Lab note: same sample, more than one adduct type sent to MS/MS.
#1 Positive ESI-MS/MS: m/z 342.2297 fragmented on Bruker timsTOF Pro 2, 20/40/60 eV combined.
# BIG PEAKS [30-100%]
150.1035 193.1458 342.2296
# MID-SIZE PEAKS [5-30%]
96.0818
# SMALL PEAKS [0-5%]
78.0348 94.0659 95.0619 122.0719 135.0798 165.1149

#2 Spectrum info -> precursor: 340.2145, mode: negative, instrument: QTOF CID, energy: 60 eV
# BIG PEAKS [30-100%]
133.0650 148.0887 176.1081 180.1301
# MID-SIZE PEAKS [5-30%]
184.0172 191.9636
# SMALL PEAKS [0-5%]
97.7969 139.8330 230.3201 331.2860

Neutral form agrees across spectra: 341.2224 from 342.2297 as [M+H]+; 341.2218 from 340.2145 as [M-H]-.
1. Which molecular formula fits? C19H27N5O
2. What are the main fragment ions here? from the [M+H]+ precursor, 193.1458 C10H17N4+, 150.1035 C8H12N3+, 96.0818 C6H10N+
3. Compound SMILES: CCc1nc(C2CCN(CC(=O)Nc3ccc(C)cc3C)CC2)n[nH]1
